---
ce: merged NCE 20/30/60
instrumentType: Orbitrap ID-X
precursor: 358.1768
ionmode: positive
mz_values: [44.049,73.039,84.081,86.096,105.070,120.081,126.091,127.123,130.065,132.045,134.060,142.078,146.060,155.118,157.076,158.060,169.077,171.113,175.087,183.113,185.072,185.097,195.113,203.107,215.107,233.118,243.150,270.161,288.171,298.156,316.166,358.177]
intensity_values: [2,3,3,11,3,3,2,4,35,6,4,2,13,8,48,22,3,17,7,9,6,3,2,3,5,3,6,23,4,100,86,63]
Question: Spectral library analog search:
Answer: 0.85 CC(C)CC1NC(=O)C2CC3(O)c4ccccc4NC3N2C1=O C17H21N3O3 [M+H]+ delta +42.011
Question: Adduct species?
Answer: [M+H]+
Question: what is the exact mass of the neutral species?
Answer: 357.1689
Question: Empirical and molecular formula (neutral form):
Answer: C19H23N3O4
Question: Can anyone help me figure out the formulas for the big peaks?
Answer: 316.166 C17H22N3O3+; 298.156 C17H20N3O2+; 270.161 C16H20N3O+; 157.076 C10H9N2+; 130.065 C9H8N+
Question: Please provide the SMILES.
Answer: CC(=O)N1c2ccccc2C2(O)CC3C(=O)NC(CC(C)C)C(=O)N3C12
Question: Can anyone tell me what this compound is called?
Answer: Protubonine A
